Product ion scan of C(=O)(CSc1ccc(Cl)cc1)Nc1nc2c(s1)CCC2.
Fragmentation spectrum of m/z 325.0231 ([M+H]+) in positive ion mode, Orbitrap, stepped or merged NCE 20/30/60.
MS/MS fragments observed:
SHORT (0-5%): 65.038, 140.040 [C6H8N2S+] | MEDIUM (5-30%): 44.979 [CHS+], 82.065, 99.026, 156.987 [C7H6ClS+] | TALL (30-100%): 141.048 [C6H9N2S+], 325.023 [C14H14ClN2OS2+]
